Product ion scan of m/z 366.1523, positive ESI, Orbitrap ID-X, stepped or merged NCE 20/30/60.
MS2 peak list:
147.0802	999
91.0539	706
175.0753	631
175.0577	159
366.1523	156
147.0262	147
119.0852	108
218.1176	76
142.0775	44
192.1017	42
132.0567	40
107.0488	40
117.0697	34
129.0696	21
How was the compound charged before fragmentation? [M+H]+
What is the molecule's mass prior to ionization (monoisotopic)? 365.1449
What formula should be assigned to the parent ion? C22H24NO2S+
Determine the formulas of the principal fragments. 175.0753 C11H11O2+; 175.0577 C11H11S+; 147.0802 C10H11O+; 147.0262 C9H7S+; 91.0539 C7H7+
Which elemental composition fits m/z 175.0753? C11H11O2+
What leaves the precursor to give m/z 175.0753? C11H13NS
Molecular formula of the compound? C22H23NO2S
Rings/DBs: 12
Q: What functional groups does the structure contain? amide, methoxy, benzene ring, thiophene
What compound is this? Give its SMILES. COc1ccccc1C1(C(=O)NC(C)Cc2csc3ccccc23)CC1
